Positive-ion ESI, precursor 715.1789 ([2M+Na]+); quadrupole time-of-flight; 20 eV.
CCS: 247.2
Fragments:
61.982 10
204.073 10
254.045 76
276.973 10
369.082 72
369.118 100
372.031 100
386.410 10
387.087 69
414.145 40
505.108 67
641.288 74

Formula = C15H17F3N2O2S
Smiles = CN(C(C)(C#N)C1CC1)S(=O)(=O)c1ccc(CC(F)(F)F)cc1
